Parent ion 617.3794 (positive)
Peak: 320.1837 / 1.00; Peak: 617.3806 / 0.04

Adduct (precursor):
[2M+Na]+
Neutral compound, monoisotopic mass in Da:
297.1940
Based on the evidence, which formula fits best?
C16H27NO4
Which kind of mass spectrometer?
Bruker timsTOF Pro 2
Collision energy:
20/40/60 eV combined
Collision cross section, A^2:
233.9
